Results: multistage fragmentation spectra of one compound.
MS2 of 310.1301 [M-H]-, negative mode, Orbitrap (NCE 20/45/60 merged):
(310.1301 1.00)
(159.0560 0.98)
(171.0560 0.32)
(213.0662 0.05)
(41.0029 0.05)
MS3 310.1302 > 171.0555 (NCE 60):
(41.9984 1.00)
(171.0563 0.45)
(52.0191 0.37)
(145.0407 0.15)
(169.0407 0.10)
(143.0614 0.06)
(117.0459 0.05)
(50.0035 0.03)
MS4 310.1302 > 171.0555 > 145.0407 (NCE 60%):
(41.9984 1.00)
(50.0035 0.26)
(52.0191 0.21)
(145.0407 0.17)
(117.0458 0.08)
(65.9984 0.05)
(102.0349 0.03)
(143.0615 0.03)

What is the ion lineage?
C16H16N5O2- -(C6H9N3O)-> C10H7N2O- -(C2H2)-> C8H5N2O-
Which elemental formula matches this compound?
C16H17N5O2
Best-matching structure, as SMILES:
Cn1cc(NC(=O)CCCc2nc(=O)c3ccccc3[nH]2)cn1
